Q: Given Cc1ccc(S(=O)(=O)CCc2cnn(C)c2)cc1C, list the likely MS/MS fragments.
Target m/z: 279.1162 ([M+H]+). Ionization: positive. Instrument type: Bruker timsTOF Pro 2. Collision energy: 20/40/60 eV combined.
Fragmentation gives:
109.0764 100 C6H9N2+
279.1169 64 C14H19N2O2S+
68.0504 6
82.0658 5
83.0610 2 C4H7N2+
